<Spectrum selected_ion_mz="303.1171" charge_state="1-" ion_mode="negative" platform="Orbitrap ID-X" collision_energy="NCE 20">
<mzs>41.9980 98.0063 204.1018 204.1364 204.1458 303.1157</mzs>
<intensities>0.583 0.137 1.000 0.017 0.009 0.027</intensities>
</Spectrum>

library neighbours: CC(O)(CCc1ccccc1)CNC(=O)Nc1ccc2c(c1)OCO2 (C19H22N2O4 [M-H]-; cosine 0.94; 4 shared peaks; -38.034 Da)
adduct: [M-H]-
neutral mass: 304.1245
formula: C16H20N2O2S
groups: alcohol; urea; benzene ring; thiophene
smiles: CC(O)(CCc1ccccc1)CNC(=O)Nc1cccs1
